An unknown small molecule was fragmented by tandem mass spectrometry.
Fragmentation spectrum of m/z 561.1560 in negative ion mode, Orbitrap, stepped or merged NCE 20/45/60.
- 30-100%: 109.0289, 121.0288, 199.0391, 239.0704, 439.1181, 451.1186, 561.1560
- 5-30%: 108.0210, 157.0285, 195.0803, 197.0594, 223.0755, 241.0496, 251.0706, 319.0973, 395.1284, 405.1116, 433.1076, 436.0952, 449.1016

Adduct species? [M-H]-. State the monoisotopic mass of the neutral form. 562.1628. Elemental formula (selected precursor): C34H25O8-. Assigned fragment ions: 451.1186 C28H19O6-; 239.0704 C15H11O3-; 109.0289 C6H5O2-. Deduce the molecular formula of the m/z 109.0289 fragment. C6H5O2-. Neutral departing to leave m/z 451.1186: C6H6O2. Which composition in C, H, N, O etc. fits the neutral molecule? C34H26O8. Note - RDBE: 22. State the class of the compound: Phenylpropanoids and polyketides > 2-arylbenzofuran flavonoids. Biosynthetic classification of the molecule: Shikimates and Phenylpropanoids; Isoflavonoids; 2-arylbenzofurans. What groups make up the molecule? phenol; benzene ring; furan. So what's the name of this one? Albanol A. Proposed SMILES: c12ccc(O)cc1OC1(c3ccc(O)cc3O)Oc3cc(-c4cc5ccc(O)cc5o4)cc(O)c3C3C=C(C)CC2C31.
